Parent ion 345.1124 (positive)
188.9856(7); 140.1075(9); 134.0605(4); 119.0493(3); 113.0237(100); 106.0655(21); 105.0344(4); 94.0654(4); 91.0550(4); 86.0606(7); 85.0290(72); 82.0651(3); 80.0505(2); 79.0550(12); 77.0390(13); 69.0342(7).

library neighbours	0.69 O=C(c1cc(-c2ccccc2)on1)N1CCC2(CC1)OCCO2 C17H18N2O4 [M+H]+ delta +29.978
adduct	[M+H]+
candidate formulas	C14H20N2O6S (+2.7 ppm), C9H21ClN6O4S (+5.1 ppm), C17H14F2N4O2 (-9.8 ppm), C18H20N2OS2 (+9.9 ppm); 91 CHNOPSFCl formulas within 10 ppm
formula	C14H20N2O6S
rdbe	6
groups	ester; methoxy; tertiary amine; sulfonamide; morpholine; furan
smiles	COC(=O)c1ccc(S(=O)(=O)NC2CC(N3CCOCC3)C2)o1
instrument	Bruker timsTOF Pro 2
collision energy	60 eV
ccs	171.2
